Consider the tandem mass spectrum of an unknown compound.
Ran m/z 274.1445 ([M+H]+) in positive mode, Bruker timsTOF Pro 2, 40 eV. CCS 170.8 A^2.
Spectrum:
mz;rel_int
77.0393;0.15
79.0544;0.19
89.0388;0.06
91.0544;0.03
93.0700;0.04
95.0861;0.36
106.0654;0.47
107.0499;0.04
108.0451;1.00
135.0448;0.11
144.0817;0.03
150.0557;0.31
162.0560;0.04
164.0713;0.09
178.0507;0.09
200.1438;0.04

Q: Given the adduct [M+H]+, what is the neutral mass? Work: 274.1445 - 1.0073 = 273.1372 Da.
A 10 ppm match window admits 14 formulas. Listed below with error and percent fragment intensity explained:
C16H19NO3 +2.7 ppm, 99%
C10H20N5O2P +6.5 ppm, 93%
C9H16FN7O2 +8.3 ppm, 96%
Highest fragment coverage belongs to C16H19NO3, which deviates by +2.7 ppm and has RDBE 8.
Identify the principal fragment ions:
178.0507 C9H8NO3+, loss of C7H12
164.0713 C9H10NO2+, loss of C7H10O
150.0557 C8H8NO2+, loss of C8H12O
135.0448 C8H7O2+, loss of C8H13NO
108.0451 C6H6NO+, loss of C10H14O2
106.0654 C7H8N+, loss of C9H12O3
95.0861 C7H11+, loss of C9H9NO3
79.0544 C6H7+, loss of C10H13NO3
77.0393 C6H5+, loss of C10H15NO3; phenyl
Fragment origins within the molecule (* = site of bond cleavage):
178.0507 *C(=O)Nc1ccc(CC(=O)O)cc1
164.0713 *C(=O)Cc1ccc(NC(*)=O)cc1
150.0557 *Nc1ccc(CC(=O)O)cc1
135.0448 *c1ccc(CC(=O)O)cc1
ID: O=C(O)Cc1ccc(NC(=O)C2CCC=CCC2)cc1  FORMULA: C16H19NO3
